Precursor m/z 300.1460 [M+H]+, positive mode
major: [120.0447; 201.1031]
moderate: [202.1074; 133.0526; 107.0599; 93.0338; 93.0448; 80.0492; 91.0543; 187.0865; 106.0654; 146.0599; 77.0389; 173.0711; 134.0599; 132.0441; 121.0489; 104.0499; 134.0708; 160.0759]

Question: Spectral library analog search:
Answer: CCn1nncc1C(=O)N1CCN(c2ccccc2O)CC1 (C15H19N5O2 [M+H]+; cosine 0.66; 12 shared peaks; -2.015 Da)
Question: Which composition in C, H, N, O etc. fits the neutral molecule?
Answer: C15H17N5O2
Question: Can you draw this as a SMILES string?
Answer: NC(=O)c1cncc(N2CCN(c3ccccc3O)CC2)n1
Question: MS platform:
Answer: Bruker timsTOF Pro 2
Question: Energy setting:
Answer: 60 eV
Question: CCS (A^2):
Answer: 165.9
